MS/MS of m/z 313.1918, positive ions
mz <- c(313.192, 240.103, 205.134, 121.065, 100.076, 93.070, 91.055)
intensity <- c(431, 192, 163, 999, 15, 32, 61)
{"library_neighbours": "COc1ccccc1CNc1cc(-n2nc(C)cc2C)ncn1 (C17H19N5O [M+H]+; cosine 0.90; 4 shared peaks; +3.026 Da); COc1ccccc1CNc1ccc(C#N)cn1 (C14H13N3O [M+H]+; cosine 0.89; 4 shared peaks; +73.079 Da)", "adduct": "[M+H]+", "formula": "C19H24N2O2", "precursor_ion": "C19H25N2O2+", "diagnostic_ions": "91.055 = benzyl/tropylium", "smiles": "N(CC)(CC)C(=O)c1cccc(NCc2ccccc2OC)c1", "instrument": "Bruker timsTOF Pro 2", "collision_energy": "20 eV", "ccs": "174.8"}
